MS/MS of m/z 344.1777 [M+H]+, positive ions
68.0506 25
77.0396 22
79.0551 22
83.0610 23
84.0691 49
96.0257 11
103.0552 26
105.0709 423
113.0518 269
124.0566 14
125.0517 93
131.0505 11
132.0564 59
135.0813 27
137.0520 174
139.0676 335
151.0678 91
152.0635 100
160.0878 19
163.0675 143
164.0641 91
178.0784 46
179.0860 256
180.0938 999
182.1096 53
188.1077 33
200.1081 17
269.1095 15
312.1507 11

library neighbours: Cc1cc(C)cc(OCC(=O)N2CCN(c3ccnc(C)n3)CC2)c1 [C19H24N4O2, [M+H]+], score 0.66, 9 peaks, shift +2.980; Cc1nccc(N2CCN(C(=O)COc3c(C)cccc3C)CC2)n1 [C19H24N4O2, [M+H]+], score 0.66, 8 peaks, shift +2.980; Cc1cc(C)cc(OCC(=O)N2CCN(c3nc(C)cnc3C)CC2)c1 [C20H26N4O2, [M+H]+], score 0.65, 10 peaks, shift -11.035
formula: C19H22FN3O2
fragments: 180.0938 C9H11FN3+; 163.0675 C9H8FN2+; 152.0635 C7H7FN3+; 151.0678 C8H8FN2+; 139.0676 C7H8FN2+; 137.0520 C7H6FN2+; 125.0517 C6H6FN2+; 113.0518 C5H6FN2+
rdbe: 10
smiles: COCc1cccc(CC(=O)N2CCN(c3ncccc3F)CC2)c1
instrument: Bruker timsTOF Pro 2
collision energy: 40 eV
ccs: 169.1
